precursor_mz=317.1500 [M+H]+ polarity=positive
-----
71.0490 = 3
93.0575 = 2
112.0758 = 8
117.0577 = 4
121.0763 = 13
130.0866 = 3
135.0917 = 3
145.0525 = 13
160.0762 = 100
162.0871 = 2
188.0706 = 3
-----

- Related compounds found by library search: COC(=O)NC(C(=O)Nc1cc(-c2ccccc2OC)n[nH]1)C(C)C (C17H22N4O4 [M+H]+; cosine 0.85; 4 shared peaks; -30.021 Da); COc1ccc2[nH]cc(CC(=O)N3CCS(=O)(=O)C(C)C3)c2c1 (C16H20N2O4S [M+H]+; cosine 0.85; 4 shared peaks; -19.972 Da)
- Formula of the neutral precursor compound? C17H20N2O4
- Fragmentation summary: 160.0762 C10H10NO+; 145.0525 C9H7NO+; 117.0577 C8H7N+; 112.0758 C6H10NO+; 71.0490 C4H7O+
- Rings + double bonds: 9
- Can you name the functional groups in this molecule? carboxylic acid; amide; methoxy; benzene ring; indole
- Canonical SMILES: C(=O)(O)CC1CC(NC(=O)Cc2c[nH]c3ccc(OC)cc23)C1
- Compound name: 2-{3-[2-(5-methoxy-1H-indol-3-yl)acetamido]cyclobutyl}acetic acid
- MS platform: Bruker timsTOF Pro 2
- CE: 40 eV
- Collision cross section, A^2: 177.1
